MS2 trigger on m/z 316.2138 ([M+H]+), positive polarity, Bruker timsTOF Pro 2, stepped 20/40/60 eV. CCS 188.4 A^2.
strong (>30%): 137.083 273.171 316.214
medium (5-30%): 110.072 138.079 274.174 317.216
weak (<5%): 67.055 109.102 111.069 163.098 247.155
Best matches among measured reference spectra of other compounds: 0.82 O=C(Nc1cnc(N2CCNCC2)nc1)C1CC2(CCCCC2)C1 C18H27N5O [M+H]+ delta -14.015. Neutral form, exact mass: 315.2059. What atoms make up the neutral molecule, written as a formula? C17H25N5O. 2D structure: O=C(Nc1cnc(N2CCNCC2)nc1)C1CC2CCC1CC2.
